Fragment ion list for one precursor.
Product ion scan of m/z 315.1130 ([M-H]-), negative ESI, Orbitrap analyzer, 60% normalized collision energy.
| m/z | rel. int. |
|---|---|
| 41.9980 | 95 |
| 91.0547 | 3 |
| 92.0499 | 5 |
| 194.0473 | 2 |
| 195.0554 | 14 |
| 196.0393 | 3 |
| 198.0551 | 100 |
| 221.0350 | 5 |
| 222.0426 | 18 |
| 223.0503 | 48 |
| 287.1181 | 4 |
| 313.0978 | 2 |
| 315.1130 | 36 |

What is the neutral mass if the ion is [M-H]-? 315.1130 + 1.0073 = 316.1203 Da.
How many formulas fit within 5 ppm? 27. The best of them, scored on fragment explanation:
C10H22F2N4OS2 -0.1 ppm, 97%
C10H14F2N8O2 -1.6 ppm, 100%
C20H16N2O2 -2.9 ppm, 100%
C11H18FN6O2P -3.2 ppm, 100%
Tie-break: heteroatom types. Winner C20H16N2O2 (-2.9 ppm, RDBE 14); runner-up C10H14F2N8O2 needs more element kinds.
Fragment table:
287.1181 C19H15N2O-, loss of carbon monoxide (CO)
223.0503 C13H7N2O2-, loss of C7H8
195.0554 C12H7N2O-, loss of C8H8O
92.0499 C6H6N-, loss of C14H9NO2
41.9980 CNO-, loss of C19H15NO; cyanate
In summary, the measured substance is Cc1cccc(C(=O)Nc2ccc(C(=O)c3ccncc3)cc2)c1, of composition C20H16N2O2.
